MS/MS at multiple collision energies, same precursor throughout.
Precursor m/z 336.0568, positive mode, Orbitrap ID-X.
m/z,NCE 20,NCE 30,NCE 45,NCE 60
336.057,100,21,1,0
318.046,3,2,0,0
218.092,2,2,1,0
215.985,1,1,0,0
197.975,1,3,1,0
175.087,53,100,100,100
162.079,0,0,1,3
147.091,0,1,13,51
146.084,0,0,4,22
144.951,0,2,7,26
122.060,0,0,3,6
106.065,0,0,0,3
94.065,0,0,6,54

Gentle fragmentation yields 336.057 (C15H15ClN3O2S+) as the main ion, while stronger fragmentation makes 175.087 (C10H11N2O+) the main ion.
1. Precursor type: [M+H]+
2. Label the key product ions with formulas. 175.087 C10H11N2O+, 147.091 C9H11N2+, 146.084 C9H10N2+, 144.951 C5H2ClOS+, 94.065 C6H8N+
3. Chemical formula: C15H14ClN3O2S
4. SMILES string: Cn1cc(-c2ccco2)nc1CCNC(=O)c1ccc(Cl)s1
